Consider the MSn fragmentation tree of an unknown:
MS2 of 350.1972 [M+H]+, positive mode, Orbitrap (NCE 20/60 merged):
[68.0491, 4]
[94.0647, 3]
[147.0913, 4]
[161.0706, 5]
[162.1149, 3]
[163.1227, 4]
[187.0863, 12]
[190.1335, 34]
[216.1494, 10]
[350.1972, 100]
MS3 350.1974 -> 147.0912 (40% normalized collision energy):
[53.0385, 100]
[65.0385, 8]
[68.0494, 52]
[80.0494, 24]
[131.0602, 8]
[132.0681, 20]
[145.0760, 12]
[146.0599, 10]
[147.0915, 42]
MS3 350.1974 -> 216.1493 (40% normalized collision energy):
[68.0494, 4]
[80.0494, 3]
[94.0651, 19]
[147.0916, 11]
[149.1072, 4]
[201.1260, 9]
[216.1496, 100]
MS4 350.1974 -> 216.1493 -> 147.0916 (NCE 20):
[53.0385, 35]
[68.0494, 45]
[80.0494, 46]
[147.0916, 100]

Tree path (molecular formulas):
C20H24N5O+ -(C11H13N3O)-> C9H11N2+
C20H24N5O+ -(C7H6N2O)-> C13H18N3+ -(C4H7N)-> C9H11N2+
- what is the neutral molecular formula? C20H23N5O
- Resolved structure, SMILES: CCc1cc(N2CCN(c3nc4ccccc4o3)CC2)nc(C2CC2)n1
- Name: 2-[4-(2-cyclopropyl-6-ethylpyrimidin-4-yl)piperazin-1-yl]-1,3-benzoxazole
